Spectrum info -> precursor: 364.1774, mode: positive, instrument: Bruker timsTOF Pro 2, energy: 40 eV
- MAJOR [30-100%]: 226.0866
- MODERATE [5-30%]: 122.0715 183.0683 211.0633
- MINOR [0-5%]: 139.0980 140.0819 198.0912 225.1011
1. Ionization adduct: [M+H]+
2. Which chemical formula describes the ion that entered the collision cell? C20H22N5O2+
3. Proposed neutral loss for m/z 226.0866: C6H10N4
4. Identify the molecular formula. C20H21N5O2
5. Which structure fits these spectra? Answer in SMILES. c1cccc(C(=O)NC2CCc3ncnn3C2)c1Nc1cccc(OC)c1
